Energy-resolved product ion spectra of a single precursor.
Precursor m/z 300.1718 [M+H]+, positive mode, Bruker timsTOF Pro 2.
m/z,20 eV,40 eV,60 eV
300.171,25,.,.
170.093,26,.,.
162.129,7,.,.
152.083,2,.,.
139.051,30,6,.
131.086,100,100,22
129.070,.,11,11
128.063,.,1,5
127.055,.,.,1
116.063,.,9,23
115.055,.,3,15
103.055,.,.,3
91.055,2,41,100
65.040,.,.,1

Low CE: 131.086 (C10H11+) most intense. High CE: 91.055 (C7H7+) most intense.
{"fragments": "170.093 C7H12N3O2+, 139.051 C6H7N2O2+, 131.086 C10H11+, 129.070 C10H9+, 116.063 C9H8+, 115.055 C9H7+, 91.055 C7H7+", "formula": "C17H21N3O2", "smiles": "Cc1noc(CCC(=O)N(C)C2CCc3ccccc3C2)n1"}
